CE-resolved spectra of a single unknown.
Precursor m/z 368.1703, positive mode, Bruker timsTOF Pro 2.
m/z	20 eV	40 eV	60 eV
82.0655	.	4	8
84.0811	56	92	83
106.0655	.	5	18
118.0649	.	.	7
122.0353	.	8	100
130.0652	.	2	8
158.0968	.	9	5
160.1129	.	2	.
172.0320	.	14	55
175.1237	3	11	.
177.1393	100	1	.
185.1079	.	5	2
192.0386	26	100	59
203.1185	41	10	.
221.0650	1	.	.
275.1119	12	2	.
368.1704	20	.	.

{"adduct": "[M+H]+", "formula": "C17H20F3N5O", "name": "3-(phenylamino)-N-[1-(2,2,2-trifluoroethyl)-1H-pyrazol-3-yl]piperidine-1-carboxamide", "smiles": "O=C(Nc1ccn(CC(F)(F)F)n1)N1CCCC(Nc2ccccc2)C1"}
